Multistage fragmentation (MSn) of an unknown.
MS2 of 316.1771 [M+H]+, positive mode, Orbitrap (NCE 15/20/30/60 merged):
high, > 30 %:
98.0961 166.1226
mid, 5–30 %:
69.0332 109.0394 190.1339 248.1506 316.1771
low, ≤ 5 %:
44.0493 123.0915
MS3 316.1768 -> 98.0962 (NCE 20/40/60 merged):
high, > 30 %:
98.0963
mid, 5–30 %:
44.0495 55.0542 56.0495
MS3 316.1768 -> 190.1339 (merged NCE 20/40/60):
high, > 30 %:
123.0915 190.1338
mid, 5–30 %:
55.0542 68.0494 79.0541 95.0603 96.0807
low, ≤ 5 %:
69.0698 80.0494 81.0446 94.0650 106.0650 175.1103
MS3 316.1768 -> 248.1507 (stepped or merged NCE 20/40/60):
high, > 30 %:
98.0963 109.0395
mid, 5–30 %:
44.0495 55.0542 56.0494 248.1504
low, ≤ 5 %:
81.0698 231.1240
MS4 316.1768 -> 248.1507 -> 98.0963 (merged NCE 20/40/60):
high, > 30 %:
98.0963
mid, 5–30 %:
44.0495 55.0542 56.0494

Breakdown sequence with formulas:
C16H22N5O2+ -(C10H10N4O2)-> C6H12N+
C16H22N5O2+ -(C5H6N2O2)-> C11H16N3+
C16H22N5O2+ -(C4H4O)-> C12H18N5O+ -(C6H6N4O)-> C6H12N+
Which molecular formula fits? C16H21N5O2. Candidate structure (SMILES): Cn1cc(-c2nc(C3CCCCCN3C(=O)C3CC3)no2)cn1.
